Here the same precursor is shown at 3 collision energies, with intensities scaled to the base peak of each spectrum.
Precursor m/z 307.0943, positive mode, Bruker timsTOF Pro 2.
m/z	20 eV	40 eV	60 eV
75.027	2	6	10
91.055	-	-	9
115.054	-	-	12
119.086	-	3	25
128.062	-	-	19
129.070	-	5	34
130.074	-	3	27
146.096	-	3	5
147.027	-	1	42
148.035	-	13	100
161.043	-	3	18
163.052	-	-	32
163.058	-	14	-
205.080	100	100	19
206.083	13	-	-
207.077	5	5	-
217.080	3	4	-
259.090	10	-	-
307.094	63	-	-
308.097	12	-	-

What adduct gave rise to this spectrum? [M+H]+. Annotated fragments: 205.080 C11H13N2S+, 75.027 C3H7S+. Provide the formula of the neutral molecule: C15H18N2OS2. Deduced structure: CSCCC(=O)Nc1nc(-c2ccc(C)cc2)c(C)s1.
